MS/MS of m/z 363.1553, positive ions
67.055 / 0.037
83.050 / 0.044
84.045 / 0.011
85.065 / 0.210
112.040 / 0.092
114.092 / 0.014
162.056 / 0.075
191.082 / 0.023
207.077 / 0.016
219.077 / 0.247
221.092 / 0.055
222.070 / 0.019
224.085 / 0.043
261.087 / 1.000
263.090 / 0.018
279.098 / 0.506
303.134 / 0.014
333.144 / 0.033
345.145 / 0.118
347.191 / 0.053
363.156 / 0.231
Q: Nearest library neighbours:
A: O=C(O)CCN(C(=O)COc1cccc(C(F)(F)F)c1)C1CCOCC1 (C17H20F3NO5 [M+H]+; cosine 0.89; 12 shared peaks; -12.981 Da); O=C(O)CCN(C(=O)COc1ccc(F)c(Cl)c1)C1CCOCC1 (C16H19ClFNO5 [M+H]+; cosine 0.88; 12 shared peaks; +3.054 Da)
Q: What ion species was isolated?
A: [M+H]+
Q: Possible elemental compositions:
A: C18H22N2O6 (+0.7 ppm), C14H28ClFO7 (-7.6 ppm), C21H24ClFO2 (+8.7 ppm); 90 CHNOPSFCl formulas within 10 ppm
Q: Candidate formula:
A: C18H22N2O6
Q: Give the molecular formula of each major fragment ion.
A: 279.098 C13H15N2O5+; 261.087 C13H13N2O4+; 219.077 C11H11N2O3+
Q: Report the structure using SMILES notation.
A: COc1cc(C#N)ccc1OCC(=O)N(CCC(=O)O)C1CCOCC1
Q: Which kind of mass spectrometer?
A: Bruker timsTOF Pro 2
Q: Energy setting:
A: 20 eV
Q: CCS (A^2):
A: 190.0
